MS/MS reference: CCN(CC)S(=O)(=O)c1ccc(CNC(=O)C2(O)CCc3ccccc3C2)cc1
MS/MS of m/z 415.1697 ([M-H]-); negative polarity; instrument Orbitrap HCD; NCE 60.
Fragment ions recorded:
mass	intensity
41.998	88
63.962	209
64.970	172
104.050	61
120.045	677
129.070	76
136.043	303
139.993	326
141.001	71
143.049	73
145.065	208
152.017	57
154.009	117
165.996	226
167.004	50
168.012	1000
170.060	90
184.043	347
260.107	51
